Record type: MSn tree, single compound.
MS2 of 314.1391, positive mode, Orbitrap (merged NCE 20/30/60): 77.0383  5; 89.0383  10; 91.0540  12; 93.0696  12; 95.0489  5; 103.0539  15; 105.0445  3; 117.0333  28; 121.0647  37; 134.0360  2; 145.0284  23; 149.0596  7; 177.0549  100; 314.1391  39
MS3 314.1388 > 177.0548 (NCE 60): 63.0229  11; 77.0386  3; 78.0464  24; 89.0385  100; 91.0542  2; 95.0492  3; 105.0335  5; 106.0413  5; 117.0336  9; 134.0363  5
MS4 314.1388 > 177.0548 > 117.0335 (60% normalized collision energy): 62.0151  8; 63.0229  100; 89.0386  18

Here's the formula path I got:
C18H20NO4+ -(C8H11NO)-> C10H9O3+ -(C2H4O2)-> C8H5O+
ADDUCT	[M+H]+
FORMULA	C18H19NO4
CLASS	Phenols / Methoxyphenols
SMILES	COc1cc(C=CC(=O)NCCc2ccc(O)cc2)ccc1O
NAME	N-trans-Feruloyltyramine
REPORTED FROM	Piper nigrum, Tinospora crispa, among others
